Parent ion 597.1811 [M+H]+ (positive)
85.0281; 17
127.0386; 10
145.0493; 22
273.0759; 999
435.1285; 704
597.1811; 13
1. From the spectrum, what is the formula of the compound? C27H32O15
2. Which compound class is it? Naphthopyrans
3. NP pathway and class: Polyketides; Xanthones
4. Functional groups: phenol, alcohol, methoxy, glycoside, benzene ring
5. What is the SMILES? COc1cc(OC2OC(COC3OC(CO)C(O)C(O)C3O)C(O)C(O)C2O)c2c(c1)cc(O)c1c(=O)cc(C)oc12
6. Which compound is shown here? Isorubrofusarin-6-O-|A-gentiobioside
7. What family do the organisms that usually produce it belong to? Fabaceae
8. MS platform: Orbitrap ID-X
9. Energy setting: NCE 20
